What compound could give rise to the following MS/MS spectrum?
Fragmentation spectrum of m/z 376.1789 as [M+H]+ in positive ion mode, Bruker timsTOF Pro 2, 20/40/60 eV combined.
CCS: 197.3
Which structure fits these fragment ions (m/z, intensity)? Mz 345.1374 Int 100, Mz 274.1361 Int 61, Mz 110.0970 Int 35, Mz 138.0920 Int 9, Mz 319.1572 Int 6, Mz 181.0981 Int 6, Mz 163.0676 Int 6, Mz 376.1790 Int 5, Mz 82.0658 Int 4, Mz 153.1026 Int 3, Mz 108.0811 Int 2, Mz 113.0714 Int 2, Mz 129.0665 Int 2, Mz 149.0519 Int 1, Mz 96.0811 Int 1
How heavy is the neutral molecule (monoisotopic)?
375.1707
What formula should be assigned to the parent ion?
C18H23FN5O3+
Q: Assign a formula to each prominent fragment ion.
345.1374 C17H18FN4O3+, 274.1361 C15H17FN3O+, 110.0970 C7H12N+
Calculated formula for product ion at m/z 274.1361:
C15H17FN3O+
NEUTRAL_LOSSES:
CH5N (methylamine) to 345.1374
Give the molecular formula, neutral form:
C18H22FN5O3
Sum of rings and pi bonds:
10
Structural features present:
amide; tertiary amine; urea; benzene ring; piperidine; aryl fluoride
Can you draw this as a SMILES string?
CNC(=O)NC(=O)C(C)N1CCCC(c2nc(-c3cccc(F)c3)no2)C1
Molecule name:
1-(2-{3-[3-(3-fluorophenyl)-1,2,4-oxadiazol-5-yl]piperidin-1-yl}propanoyl)-3-methylurea
